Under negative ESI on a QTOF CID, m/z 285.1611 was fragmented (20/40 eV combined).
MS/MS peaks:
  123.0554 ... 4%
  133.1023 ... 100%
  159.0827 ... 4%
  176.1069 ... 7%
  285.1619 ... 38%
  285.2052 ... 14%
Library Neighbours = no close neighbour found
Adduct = [M-H]-
Neutral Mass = 286.1681
Formula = C17H22N2O2
Fragments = 176.1069 C11H14NO-; 159.0827 C11H11O-; 133.1023 C10H13-; 123.0554 C6H7N2O-
Rdbe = 8
Smiles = Cc1cc(C)c(CC(=O)NCc2c(C)noc2C)c(C)c1
